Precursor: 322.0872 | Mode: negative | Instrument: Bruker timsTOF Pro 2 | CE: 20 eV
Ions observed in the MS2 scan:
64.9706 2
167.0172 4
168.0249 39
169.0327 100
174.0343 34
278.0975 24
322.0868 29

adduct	[M-H]-
precursor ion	C14H16N3O4S-
neutral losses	CO2 (carbon dioxide) to 278.0975
formula	C14H17N3O4S
rdbe	8
groups	carboxylic acid, sulfonamide, benzene ring, pyrazole
smiles	n1cc(N(C)S(=O)(=O)c2ccc(CC)c(C(=O)O)c2)cn1C
